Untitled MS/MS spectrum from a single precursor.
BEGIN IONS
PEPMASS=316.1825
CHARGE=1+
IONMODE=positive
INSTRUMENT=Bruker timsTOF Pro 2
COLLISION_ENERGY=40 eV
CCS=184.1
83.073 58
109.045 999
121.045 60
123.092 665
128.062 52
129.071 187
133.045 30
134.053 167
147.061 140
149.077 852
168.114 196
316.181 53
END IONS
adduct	[M+H]+
formula	C18H22FN3O
groups	amide; benzene ring; pyrazole; aryl fluoride
name	N-[cyclopropyl(4-fluorophenyl)methyl]-2-(3,5-dimethyl-1H-pyrazol-4-yl)propanamide
smiles	Cc1n[nH]c(C)c1C(C)C(=O)NC(c1ccc(F)cc1)C1CC1
